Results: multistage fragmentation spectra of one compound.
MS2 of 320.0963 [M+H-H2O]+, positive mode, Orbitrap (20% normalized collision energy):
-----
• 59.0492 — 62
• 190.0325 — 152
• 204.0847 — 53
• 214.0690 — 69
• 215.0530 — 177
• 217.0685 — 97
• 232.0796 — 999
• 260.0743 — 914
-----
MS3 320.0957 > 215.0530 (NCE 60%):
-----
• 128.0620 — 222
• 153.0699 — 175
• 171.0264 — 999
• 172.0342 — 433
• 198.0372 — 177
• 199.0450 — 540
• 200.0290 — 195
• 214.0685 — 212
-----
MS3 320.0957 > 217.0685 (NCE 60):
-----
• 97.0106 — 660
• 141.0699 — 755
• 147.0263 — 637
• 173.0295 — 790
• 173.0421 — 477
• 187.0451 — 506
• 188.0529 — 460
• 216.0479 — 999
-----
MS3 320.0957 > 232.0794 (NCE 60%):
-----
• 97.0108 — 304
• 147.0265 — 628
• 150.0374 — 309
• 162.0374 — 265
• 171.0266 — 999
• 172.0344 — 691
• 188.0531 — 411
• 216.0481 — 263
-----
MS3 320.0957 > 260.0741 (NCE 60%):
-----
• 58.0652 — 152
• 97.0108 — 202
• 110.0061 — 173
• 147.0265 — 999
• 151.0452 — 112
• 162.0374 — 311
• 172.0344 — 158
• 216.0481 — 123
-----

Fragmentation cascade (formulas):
C16H18NO4S+ -(C3H4O3)-> C13H14NOS+
C16H18NO4S+ -(C2H4O2)-> C14H14NO2S+
Question: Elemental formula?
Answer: C16H19NO5S
Question: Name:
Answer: 1-((2-(furan-2-yl)-2-hydroxy-2-(thiophen-2-yl)ethyl)amino)-2-methyl-1-oxopropan-2-yl acetate
Question: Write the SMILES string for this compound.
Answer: CC(=O)OC(C)(C)C(=O)NCC(O)(c1ccco1)c1cccs1
